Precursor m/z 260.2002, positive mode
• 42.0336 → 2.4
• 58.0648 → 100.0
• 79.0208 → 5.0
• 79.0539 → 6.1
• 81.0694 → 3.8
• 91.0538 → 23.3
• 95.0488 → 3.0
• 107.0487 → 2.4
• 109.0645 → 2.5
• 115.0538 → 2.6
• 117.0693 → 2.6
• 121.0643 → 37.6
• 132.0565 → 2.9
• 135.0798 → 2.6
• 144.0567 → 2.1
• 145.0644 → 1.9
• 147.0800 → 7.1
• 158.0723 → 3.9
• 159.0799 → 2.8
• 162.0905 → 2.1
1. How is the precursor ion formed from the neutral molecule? [M+H-H2O]+
2. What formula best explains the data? C17H27NO2
3. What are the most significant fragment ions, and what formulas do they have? 158.0723 C11H10O+, 147.0800 C10H11O+, 121.0643 C8H9O+, 95.0488 C6H7O+, 91.0538 C7H7+, 81.0694 C6H9+, 79.0539 C6H7+, 58.0648 C3H8N+
4. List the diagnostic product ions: 91.0538 = benzyl/tropylium, 58.0648 = dimethyliminium
5. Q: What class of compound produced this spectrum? Phenol ethers / Anisoles
6. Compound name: venlafaxine
7. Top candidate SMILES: COc1ccc(C(CN(C)C)C2(O)CCCCC2)cc1
8. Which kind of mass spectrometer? Orbitrap ID-X
9. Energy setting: NCE 60
